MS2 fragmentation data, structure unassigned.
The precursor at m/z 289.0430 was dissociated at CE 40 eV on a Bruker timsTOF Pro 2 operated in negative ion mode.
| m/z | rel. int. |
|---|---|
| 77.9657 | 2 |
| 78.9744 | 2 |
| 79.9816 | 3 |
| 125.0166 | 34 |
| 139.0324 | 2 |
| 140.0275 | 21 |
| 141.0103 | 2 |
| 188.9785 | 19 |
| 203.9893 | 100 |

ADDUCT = [M-H]-
FRAGMENTS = 203.9893 C7H7ClNO2S-; 188.9785 C7H6ClO2S-; 125.0166 C7H6Cl-; 79.9816 H2NO2S-
FORMULA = C11H15ClN2O3S
SMILES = Cc1cc(Cl)ccc1S(=O)(=O)NC(C)(C)C(N)=O
